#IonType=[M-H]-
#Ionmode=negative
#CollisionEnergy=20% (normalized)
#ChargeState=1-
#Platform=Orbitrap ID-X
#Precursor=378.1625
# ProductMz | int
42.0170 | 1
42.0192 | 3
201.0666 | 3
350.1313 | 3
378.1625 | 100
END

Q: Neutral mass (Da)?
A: 379.1696
Q: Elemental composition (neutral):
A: C22H22FN3O2
Q: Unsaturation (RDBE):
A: 13
Q: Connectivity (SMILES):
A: O=C(CCCc1ccc2[nH]c(=O)[nH]c2c1)N1CC2(CCC2)c2c(F)cccc21
